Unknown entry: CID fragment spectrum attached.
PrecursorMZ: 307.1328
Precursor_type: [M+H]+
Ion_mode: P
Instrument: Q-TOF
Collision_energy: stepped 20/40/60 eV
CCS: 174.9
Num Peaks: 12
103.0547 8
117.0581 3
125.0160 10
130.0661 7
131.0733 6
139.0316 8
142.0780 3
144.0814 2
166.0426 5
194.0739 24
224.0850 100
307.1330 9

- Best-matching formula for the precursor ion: C15H20ClN4O+
- Neutral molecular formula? C15H19ClN4O
- What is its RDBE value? 8
- Enter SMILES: CC1COC(c2cccc(Cl)c2)CN1Cc1ncnn1C
